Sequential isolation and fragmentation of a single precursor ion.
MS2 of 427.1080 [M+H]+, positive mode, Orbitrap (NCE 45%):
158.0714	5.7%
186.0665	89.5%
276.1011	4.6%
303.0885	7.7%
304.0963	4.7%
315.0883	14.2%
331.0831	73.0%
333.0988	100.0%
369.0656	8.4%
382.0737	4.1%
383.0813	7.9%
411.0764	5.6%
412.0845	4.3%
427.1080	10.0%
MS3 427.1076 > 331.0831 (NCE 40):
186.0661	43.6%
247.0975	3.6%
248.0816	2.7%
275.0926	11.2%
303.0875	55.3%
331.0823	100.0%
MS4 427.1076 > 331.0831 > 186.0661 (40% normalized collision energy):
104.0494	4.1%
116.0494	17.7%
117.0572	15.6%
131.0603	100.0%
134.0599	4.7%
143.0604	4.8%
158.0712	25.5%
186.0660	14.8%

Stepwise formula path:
C20H19N4O5S+ -(C2H8O2S)-> C18H11N4O3+
- Neutral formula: C20H18N4O5S
- Report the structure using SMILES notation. COc1cccc(-c2nc3c(c(S(C)(=O)=O)nn3-c3ccccc3)c(=O)[nH]2)c1OC
- Assigned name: 6-(2,3-dimethoxyphenyl)-3-(methylsulfonyl)-1-phenyl-1,5-dihydro-4H-pyrazolo[3,4-d]pyrimidin-4-one
